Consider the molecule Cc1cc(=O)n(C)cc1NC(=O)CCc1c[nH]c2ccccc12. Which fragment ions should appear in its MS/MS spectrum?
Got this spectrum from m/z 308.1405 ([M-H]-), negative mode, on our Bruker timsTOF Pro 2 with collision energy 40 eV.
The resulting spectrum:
122.049[60%]; 137.073[100%]; 179.084[5%]
